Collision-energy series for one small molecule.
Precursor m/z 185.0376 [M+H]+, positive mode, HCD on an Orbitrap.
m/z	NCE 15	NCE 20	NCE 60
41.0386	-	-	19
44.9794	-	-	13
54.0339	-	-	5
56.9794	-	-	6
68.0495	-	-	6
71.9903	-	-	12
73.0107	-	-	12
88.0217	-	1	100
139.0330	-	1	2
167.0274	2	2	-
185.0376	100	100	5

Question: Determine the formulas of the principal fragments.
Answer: 41.0386 C3H5+
Question: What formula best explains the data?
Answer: C7H8N2O2S
Question: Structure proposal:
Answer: O=C(O)c1csc(NC2CC2)n1
